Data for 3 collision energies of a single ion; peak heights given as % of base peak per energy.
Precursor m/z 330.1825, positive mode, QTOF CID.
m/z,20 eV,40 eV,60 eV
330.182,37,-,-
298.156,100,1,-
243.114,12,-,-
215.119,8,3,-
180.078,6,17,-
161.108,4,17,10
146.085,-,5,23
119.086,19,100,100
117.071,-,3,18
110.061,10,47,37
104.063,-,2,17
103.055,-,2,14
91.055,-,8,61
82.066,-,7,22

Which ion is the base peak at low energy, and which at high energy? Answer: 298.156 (C17H20N3O2+) and 119.086 (C9H11+), respectively.
What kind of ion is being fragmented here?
[M+H]+
Assign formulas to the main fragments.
298.156 C17H20N3O2+; 243.114 C14H15N2O2+; 180.078 C8H10N3O2+; 161.108 C10H13N2+; 146.085 C9H10N2+; 119.086 C9H11+; 117.071 C9H9+; 110.061 C6H8NO+
Composition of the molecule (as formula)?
C18H23N3O3
Compound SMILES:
COCCN1CC(c2nc(Cc3cc(C)ccc3C)no2)CC1=O
